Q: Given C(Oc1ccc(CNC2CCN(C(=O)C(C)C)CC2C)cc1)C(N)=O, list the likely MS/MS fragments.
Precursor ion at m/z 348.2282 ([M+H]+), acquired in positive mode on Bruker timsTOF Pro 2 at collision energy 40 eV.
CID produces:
strong (>30%): 107.0496 [C7H7O+] 164.0711 [C9H10NO2+]
Collision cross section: 186.2
